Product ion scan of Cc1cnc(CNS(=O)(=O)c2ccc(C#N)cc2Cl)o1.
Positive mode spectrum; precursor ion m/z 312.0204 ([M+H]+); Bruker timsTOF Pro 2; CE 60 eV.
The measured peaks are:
[96.045,100%] = C5H6NO+,[100.019,12%] = C7H2N+,[135.996,6%],[84.045,6%] = C4H6NO+,[68.050,3%] = C4H6N+
